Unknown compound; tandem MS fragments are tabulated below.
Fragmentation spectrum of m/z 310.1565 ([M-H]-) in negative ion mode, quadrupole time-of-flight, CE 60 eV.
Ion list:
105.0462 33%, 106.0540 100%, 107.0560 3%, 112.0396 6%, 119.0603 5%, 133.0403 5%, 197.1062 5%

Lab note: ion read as [M-H]-, so M = 310.1565 + 1.0073 = 311.1638 Da.
Candidates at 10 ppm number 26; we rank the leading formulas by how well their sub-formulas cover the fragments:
C18H21N3O2 +1.3 ppm, 98%
C11H18FN9O +6.2 ppm, 98%
C15H22FN3O3 -2.4 ppm, 95%
C13H22ClN7 +4.0 ppm, 95%
Result: C18H21N3O2 (+1.3 ppm, RDBE 10). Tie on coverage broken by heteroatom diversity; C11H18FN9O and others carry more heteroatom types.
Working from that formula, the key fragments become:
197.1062 C13H13N2-, loss of C5H7NO2
133.0403 C7H5N2O-, loss of C11H15NO
119.0603 C7H7N2-, loss of C11H13NO2
112.0396 C5H6NO2-, loss of C13H14N2
106.0540 C6H6N2-, loss of C12H14NO2
105.0462 C6H5N2-, loss of C12H15NO2
For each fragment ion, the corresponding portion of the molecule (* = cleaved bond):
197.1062 *Nc1cc(CCc2ccccc2)ccn1
119.0603 *CCc1ccnc(N*)c1
112.0396 *C(=O)CNC(=O)CC
106.0540 *Cc1ccnc(N*)c1
Formula C18H21N3O2 - structure CCC(=O)NCC(=O)Nc1cc(CCc2ccccc2)ccn1.
